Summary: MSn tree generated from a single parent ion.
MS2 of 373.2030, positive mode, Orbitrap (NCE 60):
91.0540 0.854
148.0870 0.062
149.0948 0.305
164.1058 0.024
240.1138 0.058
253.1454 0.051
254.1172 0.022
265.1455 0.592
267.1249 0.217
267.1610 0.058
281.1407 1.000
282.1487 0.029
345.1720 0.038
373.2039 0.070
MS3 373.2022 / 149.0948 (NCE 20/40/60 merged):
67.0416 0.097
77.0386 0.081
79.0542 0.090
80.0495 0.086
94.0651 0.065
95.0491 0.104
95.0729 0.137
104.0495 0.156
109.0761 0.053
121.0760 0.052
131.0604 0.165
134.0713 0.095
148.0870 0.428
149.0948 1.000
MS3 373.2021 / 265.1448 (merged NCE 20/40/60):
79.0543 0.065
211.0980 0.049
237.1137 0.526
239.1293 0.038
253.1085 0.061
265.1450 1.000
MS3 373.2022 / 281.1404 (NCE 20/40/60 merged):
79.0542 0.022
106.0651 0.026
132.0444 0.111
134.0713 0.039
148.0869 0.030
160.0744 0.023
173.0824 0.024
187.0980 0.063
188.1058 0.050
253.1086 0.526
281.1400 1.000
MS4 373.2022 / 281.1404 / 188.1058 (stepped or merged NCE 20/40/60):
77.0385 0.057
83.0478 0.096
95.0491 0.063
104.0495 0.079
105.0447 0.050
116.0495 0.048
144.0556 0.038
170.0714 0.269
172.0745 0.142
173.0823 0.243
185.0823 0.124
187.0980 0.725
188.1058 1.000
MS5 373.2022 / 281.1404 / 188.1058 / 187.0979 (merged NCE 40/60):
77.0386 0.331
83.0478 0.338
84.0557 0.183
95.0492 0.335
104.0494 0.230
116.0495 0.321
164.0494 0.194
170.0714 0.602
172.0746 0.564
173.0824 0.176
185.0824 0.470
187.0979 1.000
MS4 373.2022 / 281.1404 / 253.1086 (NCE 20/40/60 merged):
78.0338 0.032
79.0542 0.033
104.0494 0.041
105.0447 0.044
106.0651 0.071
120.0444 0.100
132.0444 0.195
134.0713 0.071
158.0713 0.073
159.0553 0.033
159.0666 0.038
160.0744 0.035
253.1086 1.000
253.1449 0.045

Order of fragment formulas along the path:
C23H25N4O+, minus C15H14NO gives C8H11N3+
C23H25N4O+, minus C7H8O gives C16H17N4+
C23H25N4O+, minus C7H8 gives C16H17N4O+, minus C6H5O gives C10H12N4+, minus H gives C10H11N4+
C23H25N4O+, minus C7H8 gives C16H17N4O+, minus C2H4 gives C14H13N4O+
1. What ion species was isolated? [M+H]+
2. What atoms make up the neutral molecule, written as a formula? C23H24N4O
3. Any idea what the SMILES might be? C1COc2ccccc2N1c1nc2c(c(NCc3ccccc3)n1)CCCC2
